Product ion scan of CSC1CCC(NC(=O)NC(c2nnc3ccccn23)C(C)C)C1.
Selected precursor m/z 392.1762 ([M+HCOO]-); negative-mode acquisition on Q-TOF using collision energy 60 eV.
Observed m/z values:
91.030=75%, 93.046=6% C5H5N2-, 118.040=100% C6H4N3-
Ion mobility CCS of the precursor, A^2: 195.4
